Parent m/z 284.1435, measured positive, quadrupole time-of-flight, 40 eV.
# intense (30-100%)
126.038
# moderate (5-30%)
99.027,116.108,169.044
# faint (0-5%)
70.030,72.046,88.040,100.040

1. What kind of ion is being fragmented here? [M+H]+
2. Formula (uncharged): C13H21N3O2S
3. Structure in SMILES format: CCc1cnc(CNC(=O)N2CCOCC2CC)s1
